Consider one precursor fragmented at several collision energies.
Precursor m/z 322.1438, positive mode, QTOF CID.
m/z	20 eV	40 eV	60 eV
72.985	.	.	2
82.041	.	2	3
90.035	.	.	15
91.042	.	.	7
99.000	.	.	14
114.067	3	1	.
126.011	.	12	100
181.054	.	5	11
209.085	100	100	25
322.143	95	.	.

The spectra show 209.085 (C11H14ClN2+) as the strongest signal at low energy, with 126.011 (C6H5ClN+) taking its place at high energy.
Question: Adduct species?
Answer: [M+H]+
Question: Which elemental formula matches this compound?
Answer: C15H20ClN5O
Question: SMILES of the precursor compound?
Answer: COCc1n[nH]c(C2CCCCN2Cc2ccncc2Cl)n1
